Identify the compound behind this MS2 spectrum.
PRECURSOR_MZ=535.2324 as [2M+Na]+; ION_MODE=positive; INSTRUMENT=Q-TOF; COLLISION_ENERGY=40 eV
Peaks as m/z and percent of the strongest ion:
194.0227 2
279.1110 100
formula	C15H16N2O2
smiles	O=C(c1cccc2ccc(O)nc12)N1CCCCC1
